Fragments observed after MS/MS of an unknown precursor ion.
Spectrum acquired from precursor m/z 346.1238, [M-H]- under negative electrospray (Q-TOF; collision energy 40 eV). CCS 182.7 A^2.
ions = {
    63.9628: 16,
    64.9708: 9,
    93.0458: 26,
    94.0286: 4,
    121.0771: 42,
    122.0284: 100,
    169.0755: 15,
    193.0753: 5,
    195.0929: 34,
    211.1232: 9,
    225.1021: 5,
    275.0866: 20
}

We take [M-H]-, so the intact neutral weighs 346.1238 + 1.0073 = 347.1311 Da.
Candidates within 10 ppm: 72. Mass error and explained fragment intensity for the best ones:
C17H21N3O3S +2.1 ppm, 100%
C15H26NO4PS -2.7 ppm, 100%
C16H26ClNO3S -3.2 ppm, 98%
C13H25F3NO2PS +4.3 ppm, 100%
C11H22N7O2PS +5.0 ppm, 100%
Rather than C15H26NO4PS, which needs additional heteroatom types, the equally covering C17H21N3O3S is selected (+2.1 ppm, RDBE 9).
Main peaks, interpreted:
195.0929 C13H11N2-, loss of C4H9NO3S
122.0284 C3H8NO2S-, loss of C14H12N2O
121.0771 C7H9N2-, loss of C10H11NO3S
93.0458 C5H5N2-, loss of C12H15NO3S
63.9628 O2S-, loss of C17H20N3O
Assign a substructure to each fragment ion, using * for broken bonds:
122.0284 *S(=O)(=O)NC(C)C
121.0771 *N(CC)c1ccncc1
93.0458 *N(*)c1ccncc1
Structure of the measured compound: N-ethyl-3-[(propan-2-yl)sulfamoyl]-N-(pyridin-4-yl)benzamide, C17H21N3O3S, CCN(C(=O)c1cccc(S(=O)(=O)NC(C)C)c1)c1ccncc1.
